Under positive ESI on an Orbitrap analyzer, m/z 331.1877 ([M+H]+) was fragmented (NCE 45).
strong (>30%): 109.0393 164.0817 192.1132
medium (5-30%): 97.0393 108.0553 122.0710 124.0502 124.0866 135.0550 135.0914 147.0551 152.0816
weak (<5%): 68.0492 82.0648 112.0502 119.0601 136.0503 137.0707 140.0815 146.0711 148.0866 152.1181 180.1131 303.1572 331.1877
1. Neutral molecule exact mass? 330.1804
2. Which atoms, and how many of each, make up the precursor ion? C16H23N6O2+
3. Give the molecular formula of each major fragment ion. 192.1132 C10H14N3O+; 164.0817 C8H10N3O+; 152.0816 C7H10N3O+; 147.0551 C8H7N2O+; 135.0550 C7H7N2O+; 124.0502 C5H6N3O+; 122.0710 C6H8N3+; 109.0393 C5H5N2O+
4. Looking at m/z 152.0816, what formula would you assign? C7H10N3O+
5. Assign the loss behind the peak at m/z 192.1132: C6H9N3O
6. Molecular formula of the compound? C16H22N6O2
7. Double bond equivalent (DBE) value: 9
8. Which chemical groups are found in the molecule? amide, aniline nitrogen, pyrrolidine, pyrazole
9. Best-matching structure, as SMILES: CCOc1nccnc1N1CCC(N(C)C(=O)c2ccnn2C)C1
10. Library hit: N~5~-[1-(3-ETHOXY-2-PYRAZINYL)TETRAHYDRO-1H-PYRROL-3-YL]-N~5~,1-DIMETHYL-1H-PYRAZOLE-5-CARBOXAMIDE
